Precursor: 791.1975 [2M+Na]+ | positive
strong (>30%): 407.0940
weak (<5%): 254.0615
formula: C16H15F3N4O4
rdbe: 10
smiles: Cc1c(C(=O)N2CCOC(C(=O)O)C2)cnn1-c1ccc(C(F)(F)F)cn1
instrument: Bruker timsTOF Pro 2
collision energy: stepped 20/40/60 eV
ccs: 266.6
